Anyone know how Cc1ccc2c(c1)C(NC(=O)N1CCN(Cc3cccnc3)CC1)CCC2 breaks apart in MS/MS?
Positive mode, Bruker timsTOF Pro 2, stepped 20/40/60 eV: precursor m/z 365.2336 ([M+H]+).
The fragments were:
s, 30-100%: 145.102 [C11H13+]	178.134 [C10H16N3+] | m, 5-30%: 85.076 [C4H9N2+]	92.050 [C6H6N+]	94.065 [C6H8N+]	105.070 [C8H9+]	130.077 [C10H10+]	221.140 [C11H17N4O+]
